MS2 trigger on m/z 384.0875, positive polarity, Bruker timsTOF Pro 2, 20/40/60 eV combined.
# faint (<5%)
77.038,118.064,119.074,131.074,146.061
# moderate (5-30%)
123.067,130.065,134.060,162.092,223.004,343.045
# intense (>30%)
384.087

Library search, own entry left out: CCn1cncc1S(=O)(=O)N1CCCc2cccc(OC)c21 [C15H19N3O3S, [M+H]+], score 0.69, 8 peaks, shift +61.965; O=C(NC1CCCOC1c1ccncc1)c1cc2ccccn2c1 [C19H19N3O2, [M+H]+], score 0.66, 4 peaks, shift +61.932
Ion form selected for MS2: [M+Na]+
Top-ranked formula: C18H19NO5S
Major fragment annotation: 223.004 C8H8NaO4S+, 162.092 C10H12NO+, 134.060 C8H8NO+
Structure, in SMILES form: C=CCN(c1ccc(OC)cc1)S(=O)(=O)c1cccc(C(=O)OC)c1
